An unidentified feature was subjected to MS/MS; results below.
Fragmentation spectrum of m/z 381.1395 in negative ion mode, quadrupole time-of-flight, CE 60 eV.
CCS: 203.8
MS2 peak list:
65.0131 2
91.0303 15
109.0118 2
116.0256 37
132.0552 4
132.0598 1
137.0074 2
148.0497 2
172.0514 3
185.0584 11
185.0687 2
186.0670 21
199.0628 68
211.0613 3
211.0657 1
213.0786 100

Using [M-H]-, the arithmetic 381.1395 + 1.0073 gives 382.1468 Da for M.
Searched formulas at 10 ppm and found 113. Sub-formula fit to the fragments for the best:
C13H22N10S2 -0.7 ppm, 100%
C20H22N4O2S +1.1 ppm, 99%
C12H18N10O5 +1.6 ppm, 100%
Coverage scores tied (C20H22N4O2S, C13H22N10S2); formula set to C20H22N4O2S (+1.1 ppm, RDBE 12).
My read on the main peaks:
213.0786 C11H9N4O-, loss of C9H12OS
199.0628 C10H7N4O-, loss of C10H14OS
186.0670 C10H8N3O-, loss of C10H13NOS
91.0303 C5H3N2-, loss of C15H18N2O2S
Explained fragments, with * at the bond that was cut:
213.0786 *N(C)c1ccc(-c2nc(C)cc(=O)[nH]2)cn1
186.0670 *c1ccc(-c2nc(C)cc(=O)[nH]2)cn1
All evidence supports C20H22N4O2S with the connectivity COc1cc(CN(C)c2ccc(-c3nc(C)cc(=O)[nH]3)cn2)ccc1SC.
